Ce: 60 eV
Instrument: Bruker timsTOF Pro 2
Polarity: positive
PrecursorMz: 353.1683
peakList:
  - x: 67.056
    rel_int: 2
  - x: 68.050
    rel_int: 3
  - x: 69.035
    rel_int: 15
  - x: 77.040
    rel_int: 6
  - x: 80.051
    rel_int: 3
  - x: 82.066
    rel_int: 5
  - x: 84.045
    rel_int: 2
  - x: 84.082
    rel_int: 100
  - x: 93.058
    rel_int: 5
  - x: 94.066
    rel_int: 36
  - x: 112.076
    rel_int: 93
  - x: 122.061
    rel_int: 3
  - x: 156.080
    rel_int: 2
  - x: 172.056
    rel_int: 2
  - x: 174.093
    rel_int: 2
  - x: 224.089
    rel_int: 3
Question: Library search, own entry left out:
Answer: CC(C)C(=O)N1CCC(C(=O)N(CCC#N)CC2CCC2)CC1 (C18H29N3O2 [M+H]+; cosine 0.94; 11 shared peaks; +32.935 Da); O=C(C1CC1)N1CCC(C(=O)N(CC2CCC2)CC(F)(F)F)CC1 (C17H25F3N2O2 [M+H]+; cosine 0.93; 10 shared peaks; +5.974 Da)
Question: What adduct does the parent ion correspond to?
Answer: [M+H]+
Question: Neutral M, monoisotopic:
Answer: 352.1598
Question: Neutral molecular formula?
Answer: C18H22F2N2O3
Question: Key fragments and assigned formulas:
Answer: 112.076 C6H10NO+, 93.058 C6H7N+, 84.082 C5H10N+, 82.066 C5H8N+, 69.035 C4H5O+, 68.050 C4H6N+
Question: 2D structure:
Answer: Cc1ccc(NC(=O)C2CCN(C(=O)C3CC3)CC2)cc1OC(F)F
